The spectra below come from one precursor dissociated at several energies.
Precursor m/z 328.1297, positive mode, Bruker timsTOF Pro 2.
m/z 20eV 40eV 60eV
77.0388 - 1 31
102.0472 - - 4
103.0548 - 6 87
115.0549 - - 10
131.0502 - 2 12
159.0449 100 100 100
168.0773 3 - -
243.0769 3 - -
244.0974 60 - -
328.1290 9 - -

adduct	[M+H]+
fragments	244.0974 C14H14NO3+, 159.0449 C10H7O2+, 131.0502 C9H7O+, 103.0548 C8H7+, 77.0388 C6H5+
formula	C17H17N3O4
smiles	Cc1nnc(C2COCCN2C(=O)c2oc3ccccc3c2C)o1
name	3-(5-methyl-1,3,4-oxadiazol-2-yl)-4-(3-methyl-1-benzofuran-2-carbonyl)morpholine
